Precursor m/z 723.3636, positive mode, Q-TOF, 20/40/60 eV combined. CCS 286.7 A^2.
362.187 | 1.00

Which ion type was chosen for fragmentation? [2M+H]+. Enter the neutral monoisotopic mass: 361.1790. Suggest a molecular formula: C22H23N3O2.
